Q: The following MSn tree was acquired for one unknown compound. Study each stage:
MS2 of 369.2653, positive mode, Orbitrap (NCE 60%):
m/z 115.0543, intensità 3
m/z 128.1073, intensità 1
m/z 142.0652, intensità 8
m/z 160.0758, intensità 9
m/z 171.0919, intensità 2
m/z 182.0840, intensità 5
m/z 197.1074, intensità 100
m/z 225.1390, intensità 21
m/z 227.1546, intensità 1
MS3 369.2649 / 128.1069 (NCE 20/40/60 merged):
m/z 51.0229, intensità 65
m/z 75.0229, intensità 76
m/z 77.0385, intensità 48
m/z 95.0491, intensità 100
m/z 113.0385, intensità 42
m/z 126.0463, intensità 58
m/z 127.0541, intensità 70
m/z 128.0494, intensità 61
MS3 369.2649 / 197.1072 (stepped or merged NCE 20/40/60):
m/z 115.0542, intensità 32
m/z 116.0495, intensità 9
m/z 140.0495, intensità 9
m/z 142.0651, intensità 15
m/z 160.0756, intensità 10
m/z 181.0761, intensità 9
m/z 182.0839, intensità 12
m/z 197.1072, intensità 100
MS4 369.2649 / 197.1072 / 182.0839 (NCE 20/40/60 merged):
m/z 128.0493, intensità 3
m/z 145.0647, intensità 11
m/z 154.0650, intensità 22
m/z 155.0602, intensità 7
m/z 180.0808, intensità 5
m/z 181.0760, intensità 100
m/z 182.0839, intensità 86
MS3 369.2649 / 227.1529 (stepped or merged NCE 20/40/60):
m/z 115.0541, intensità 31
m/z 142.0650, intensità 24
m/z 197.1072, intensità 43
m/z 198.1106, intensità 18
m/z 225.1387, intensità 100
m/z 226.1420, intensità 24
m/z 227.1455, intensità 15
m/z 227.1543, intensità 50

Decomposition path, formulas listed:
C22H33N4O+, minus C15H19N3 gives C7H14NO+
C22H33N4O+, minus C9H20N2O gives C13H13N2+, minus CH3 gives C12H10N2+
C22H33N4O+, minus C7H14N2O gives C15H19N2+
adduct: [M+H]+
formula: C22H32N4O
smiles: OC(CNCc1cc2ccccc2nc1N1CCCCC1)CN1CCCC1
